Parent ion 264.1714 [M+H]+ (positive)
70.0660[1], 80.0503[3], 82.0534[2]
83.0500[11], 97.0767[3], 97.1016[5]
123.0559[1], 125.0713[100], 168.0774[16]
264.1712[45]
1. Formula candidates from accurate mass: C14H21N3O2 (+2.8 ppm), C12H26NO3P (-3.4 ppm), C11H25N3O2S (-10.0 ppm); 8 CHNOPSFCl formulas within 10 ppm
2. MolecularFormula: C14H21N3O2
3. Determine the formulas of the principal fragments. 168.0774 C7H10N3O2+; 125.0713 C6H9N2O+; 97.1016 C7H13+; 83.0500 C5H7O+; 80.0503 C5H6N+
4. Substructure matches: amide
5. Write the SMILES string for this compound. C1CCC(C)(CNC(=O)c2nnc(C3(C)CC3)o2)C1
6. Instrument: Bruker timsTOF Pro 2
7. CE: stepped 20/40/60 eV
8. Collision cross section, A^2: 170.8
